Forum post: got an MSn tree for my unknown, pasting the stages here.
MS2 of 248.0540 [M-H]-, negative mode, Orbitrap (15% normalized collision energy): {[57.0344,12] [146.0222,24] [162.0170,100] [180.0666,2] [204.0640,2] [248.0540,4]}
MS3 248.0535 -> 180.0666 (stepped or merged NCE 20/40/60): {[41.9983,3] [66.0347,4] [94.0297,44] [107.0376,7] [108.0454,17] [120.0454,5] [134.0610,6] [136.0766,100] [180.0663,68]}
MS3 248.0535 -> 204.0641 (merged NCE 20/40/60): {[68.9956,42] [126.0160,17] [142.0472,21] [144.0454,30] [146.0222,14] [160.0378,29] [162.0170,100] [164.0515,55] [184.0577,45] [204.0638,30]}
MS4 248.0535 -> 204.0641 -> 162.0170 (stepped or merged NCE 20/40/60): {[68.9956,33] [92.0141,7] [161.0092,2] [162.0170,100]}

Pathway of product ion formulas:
C10H9F3NO3- -(CO2)-> C9H9F3NO- -(C3H6)-> C6H3F3NO-
1. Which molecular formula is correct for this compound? C10H10F3NO3
2. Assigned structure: CC(C)Oc1nc(C(F)(F)F)ccc1C(=O)O
